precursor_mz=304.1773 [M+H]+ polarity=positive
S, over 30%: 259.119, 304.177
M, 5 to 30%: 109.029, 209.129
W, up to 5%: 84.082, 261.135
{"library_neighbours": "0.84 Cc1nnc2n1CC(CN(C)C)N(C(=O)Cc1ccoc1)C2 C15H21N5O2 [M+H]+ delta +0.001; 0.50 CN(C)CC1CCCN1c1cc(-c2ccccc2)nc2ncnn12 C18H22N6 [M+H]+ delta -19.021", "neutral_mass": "303.1695", "candidate_formulas": "C7H23ClFN9O (+0.7 ppm), C15H21N5O2 (+1.6 ppm), C10H22ClN9 (+4.5 ppm), C10H21F4N5O (+5.9 ppm); 14 CHNOPSFCl formulas within 10 ppm", "formula": "C15H21N5O2", "smiles": "Cc1cocc1C(=O)N1Cc2nnc(C)n2CC1CN(C)C", "instrument": "Bruker timsTOF Pro 2", "collision_energy": "20 eV", "ccs": "174.2"}
